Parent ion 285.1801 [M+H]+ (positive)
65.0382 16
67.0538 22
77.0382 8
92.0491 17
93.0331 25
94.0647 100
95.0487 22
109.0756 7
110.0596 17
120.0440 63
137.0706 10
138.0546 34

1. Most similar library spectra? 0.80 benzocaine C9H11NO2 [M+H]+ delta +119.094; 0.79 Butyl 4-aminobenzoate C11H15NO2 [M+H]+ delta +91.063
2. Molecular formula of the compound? C14H24N2O4
3. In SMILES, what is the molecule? CCC(CC)OC1C=C(C(=O)O)CC(N)C1NC(C)=O
4. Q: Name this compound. Oseltamivir acid
5. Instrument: Orbitrap ID-X
6. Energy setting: 60% (normalized)
